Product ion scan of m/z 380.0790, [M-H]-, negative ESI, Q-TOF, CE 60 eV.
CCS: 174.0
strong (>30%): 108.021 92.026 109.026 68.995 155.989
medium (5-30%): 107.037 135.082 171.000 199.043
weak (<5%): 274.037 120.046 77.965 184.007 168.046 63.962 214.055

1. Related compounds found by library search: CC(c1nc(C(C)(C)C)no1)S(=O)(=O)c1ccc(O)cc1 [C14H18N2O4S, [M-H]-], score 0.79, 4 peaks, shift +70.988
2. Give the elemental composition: C15H18F3NO5S
3. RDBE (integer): 6
4. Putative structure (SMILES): CC(C)Oc1ccc(S(=O)(=O)N2CCC(C(=O)O)(C(F)(F)F)C2)cc1
